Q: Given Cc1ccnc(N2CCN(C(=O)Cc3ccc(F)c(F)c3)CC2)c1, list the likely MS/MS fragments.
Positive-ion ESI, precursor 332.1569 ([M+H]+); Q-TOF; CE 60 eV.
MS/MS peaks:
92.0498 354 C6H6N+
101.0199 72
107.0293 46 C7H4F+
108.0809 46
109.0764 77 C6H9N2+
127.0359 999 C7H5F2+
133.0761 50 C8H9N2+
135.0922 722 C8H11N2+
